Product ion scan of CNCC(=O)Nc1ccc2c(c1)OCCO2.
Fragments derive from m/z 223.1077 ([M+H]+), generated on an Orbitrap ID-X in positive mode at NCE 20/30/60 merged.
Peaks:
strong (>30%): 44.049 152.071
medium (5-30%): 96.044 223.108
weak (<5%): 80.049
